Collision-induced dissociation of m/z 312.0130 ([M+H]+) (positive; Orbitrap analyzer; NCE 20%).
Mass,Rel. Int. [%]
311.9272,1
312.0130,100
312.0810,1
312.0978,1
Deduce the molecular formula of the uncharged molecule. C15H10BrN3.
